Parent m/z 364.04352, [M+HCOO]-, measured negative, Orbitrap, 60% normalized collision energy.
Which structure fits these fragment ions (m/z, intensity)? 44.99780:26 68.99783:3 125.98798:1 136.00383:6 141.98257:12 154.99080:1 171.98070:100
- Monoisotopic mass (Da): 319.0459
- Parent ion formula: C13H15ClNO9-
- Assign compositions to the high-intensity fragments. 171.98070 C6H3ClNO3-, 141.98257 C6H3ClO2-, 44.99780 CHO2-
- Fragment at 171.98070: C6H3ClNO3-
- The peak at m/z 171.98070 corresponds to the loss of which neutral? C7H12O6
- Which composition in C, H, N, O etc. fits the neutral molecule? C12H14ClNO7
- Ring/double-bond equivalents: 6
- Annotated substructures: alcohol, nitro, glycoside, benzene ring, aryl chloride
- Annotated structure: CC1OC(Oc2ccc([N+](=O)[O-])cc2Cl)C(O)C(O)C1O
